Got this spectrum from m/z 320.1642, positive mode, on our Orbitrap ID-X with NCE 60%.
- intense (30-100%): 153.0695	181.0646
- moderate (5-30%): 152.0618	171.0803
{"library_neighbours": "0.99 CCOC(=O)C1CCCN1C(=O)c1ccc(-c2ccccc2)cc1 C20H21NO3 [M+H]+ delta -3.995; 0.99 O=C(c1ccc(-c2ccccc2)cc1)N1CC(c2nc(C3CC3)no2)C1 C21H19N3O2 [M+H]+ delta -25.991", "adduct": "[M+H]+", "candidate_formulas": "C21H21NO2 (-1.0 ppm), C16H22ClN5 (+1.7 ppm), C8H20F3N7O3 (-3.3 ppm); 16 CHNOPSFCl formulas within 5 ppm", "formula": "C21H21NO2", "fragments": "181.0646 C13H9O+; 153.0695 C12H9+; 152.0618 C12H8+", "smiles": "O=C(c1ccc(-c2ccccc2)cc1)N1CC2CC3CC2C1C3O"}
